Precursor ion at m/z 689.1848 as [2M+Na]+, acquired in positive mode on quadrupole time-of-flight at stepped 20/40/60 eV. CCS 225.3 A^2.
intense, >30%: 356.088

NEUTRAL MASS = 333.0988
FORMULA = C15H15F4NO3
